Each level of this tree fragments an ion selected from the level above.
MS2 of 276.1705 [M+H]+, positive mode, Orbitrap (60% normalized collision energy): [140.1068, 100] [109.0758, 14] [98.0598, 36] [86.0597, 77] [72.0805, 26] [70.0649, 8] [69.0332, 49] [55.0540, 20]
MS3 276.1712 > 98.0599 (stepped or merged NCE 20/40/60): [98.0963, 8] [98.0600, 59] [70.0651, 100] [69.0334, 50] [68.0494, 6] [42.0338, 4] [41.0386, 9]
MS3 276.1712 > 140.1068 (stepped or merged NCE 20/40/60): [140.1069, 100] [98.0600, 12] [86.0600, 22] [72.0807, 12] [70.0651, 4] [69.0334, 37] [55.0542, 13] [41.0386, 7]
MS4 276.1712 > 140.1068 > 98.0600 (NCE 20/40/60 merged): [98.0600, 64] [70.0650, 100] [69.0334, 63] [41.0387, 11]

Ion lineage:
C15H22N3O2+ -(C10H14N2O)-> C5H8NO+
C15H22N3O2+ -(C7H8N2O)-> C8H14NO+ -(C3H6)-> C5H8NO+
FORMULA: C15H21N3O2
SMILES: Cc1ccncc1NC(=O)C(C(C)C)N1CCCC1=O
